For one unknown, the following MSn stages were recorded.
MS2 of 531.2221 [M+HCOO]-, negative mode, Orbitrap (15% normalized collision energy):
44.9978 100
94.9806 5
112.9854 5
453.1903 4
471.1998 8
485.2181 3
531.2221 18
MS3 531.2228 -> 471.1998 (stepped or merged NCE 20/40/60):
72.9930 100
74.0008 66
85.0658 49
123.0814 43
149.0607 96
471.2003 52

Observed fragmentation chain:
C28H35O10- -(C2H4O2)-> C26H31O8-
FORMULA	C27H34O8
SMILES	C=C1C2CCC3(C)C(c4ccoc4)OC(=O)CC13OC1CC(=O)C(C)(C)C(C(O)C(=O)OC)C12C
NAME	Methyl 6-hydroxyangolensate
REPORTED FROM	Khaya senegalensis, Swietenia mahagoni and 2 more
